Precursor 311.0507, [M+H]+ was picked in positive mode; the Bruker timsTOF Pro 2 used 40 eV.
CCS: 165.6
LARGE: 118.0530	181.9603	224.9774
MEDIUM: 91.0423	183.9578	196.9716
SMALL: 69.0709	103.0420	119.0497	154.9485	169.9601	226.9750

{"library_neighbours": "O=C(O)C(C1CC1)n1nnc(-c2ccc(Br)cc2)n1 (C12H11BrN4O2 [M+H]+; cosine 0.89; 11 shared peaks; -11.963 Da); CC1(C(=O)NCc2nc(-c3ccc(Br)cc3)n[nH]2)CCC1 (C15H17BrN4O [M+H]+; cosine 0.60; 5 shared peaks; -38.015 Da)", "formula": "C12H15BrN4O", "precursor_ion": "C12H16BrN4O+", "fragments": "224.9774 C7H6BrN4+; 69.0709 C5H9+", "smiles": "CC(C)(O)CCn1nnc(-c2ccc(Br)cc2)n1"}
